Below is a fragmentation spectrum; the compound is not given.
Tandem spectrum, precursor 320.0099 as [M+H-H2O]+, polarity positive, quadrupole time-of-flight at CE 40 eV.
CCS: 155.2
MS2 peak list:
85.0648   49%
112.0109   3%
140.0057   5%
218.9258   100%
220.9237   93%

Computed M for [M+H-H2O]+: 320.0099 + 17.0033 = 337.0132
The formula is C12H14BrF2NO3 (+2.0 ppm, RDBE 5).
My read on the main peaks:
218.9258 C7H2BrF2O+, loss of C5H11NO
85.0648 C5H9O+, loss of C7H4BrF2NO
Interpreted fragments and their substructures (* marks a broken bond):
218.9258 *C(=O)c1c(F)cc(Br)cc1F
85.0648 *CC(*)(C)COC
The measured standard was 4-bromo-2,6-difluoro-N-(2-hydroxy-3-methoxy-2-methylpropyl)benzamide (C12H14BrF2NO3), SMILES COCC(C)(O)CNC(=O)c1c(F)cc(Br)cc1F.
